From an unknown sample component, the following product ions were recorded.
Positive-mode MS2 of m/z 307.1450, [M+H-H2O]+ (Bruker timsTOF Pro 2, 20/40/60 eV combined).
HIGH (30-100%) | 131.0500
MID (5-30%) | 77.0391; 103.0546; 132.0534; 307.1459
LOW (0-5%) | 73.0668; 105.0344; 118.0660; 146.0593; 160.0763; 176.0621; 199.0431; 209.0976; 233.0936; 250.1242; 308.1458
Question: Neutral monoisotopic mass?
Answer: 324.1474
Question: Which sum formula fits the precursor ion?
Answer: C19H19N2O2+
Question: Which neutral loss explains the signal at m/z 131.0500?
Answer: C10H12N2O
Question: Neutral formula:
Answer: C19H20N2O3
Question: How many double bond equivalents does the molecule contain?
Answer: 11
Question: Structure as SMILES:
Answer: CN(Cc1cc2ccccc2o1)C(=O)NCc1ccccc1CO
